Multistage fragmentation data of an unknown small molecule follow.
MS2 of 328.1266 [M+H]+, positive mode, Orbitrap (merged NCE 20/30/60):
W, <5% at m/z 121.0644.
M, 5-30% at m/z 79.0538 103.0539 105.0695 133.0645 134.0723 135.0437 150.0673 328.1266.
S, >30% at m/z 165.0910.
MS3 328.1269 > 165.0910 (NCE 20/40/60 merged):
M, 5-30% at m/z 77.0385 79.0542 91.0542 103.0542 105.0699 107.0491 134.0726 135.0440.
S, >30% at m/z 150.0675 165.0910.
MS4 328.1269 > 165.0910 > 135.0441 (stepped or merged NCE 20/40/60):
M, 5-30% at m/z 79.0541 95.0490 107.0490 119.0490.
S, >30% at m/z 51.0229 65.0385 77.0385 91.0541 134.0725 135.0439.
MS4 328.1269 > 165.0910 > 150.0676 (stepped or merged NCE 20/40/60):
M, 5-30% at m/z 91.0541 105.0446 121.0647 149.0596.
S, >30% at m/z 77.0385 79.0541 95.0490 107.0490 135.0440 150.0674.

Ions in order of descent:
C15H17F3N3O2+ -(C5H4F3N3)-> C10H13O2+ -(C2H6)-> C8H7O2+
C15H17F3N3O2+ -(C5H4F3N3)-> C10H13O2+ -(CH3)-> C9H10O2+
1. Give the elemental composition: C15H16F3N3O2
2. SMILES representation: FC(F)(F)c1ccnc(NCCc2ccc(OC)c(OC)c2)n1
